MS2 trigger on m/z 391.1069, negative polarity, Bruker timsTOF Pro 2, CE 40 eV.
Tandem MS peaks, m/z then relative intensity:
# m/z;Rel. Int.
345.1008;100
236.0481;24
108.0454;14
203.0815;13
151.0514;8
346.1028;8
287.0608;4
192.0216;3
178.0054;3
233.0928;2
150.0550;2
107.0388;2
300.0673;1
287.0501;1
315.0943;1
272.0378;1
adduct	[M+HCOO]-
neutral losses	CH2O2 (formic acid from the adduct) to 345.1008
formula	C18H19ClN2O3
smiles	c1cc(C2(NC(=O)c3ccc(=O)n(C)c3)CCOCC2)ccc1Cl
